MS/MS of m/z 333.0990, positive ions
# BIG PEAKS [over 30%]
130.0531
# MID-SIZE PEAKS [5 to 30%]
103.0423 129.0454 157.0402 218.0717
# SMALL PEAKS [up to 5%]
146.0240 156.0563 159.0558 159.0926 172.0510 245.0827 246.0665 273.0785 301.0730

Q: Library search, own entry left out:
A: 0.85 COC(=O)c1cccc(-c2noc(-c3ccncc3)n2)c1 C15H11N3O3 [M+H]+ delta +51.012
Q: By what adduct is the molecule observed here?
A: [M+H]+
Q: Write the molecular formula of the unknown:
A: C18H12N4O3
Q: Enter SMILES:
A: COC(=O)c1cccc(-c2noc(-c3ccnc4ccncc34)n2)c1
Q: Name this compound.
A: methyl 3-[5-(1,6-naphthyridin-4-yl)-1,2,4-oxadiazol-3-yl]benzoate
Q: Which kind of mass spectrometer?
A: Bruker timsTOF Pro 2
Q: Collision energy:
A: 40 eV
Q: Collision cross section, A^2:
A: 183.6
